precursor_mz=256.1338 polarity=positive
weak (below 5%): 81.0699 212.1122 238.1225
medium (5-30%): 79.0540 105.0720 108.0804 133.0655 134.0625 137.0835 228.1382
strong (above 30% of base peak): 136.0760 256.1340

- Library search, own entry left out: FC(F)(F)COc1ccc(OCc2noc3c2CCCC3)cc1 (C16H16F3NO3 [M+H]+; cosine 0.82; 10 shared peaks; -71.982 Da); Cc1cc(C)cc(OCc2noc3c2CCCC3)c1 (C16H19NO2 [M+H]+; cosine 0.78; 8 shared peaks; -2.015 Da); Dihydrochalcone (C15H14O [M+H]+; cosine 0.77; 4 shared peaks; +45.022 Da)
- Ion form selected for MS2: [M+H-CH3OH]+
- Candidate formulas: C10H21N7OS (-0.3 ppm), C17H21NO3 (+2.1 ppm), C7H22FN7O2S (-4.3 ppm); 16 CHNOPSFCl formulas within 10 ppm
- Give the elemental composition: C17H21NO3
- Give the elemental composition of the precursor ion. C16H18NO2+
- Note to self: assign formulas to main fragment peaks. 228.1382 C15H18NO+; 136.0760 C8H10NO+; 133.0655 C9H9O+
- Which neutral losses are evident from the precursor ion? CO (carbon monoxide) to 228.1382
- Structure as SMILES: COCCc1ccc(OCc2noc3c2CCCC3)cc1
- Which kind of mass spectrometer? Bruker timsTOF Pro 2
- Collision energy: 20 eV
- CCS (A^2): 162.0
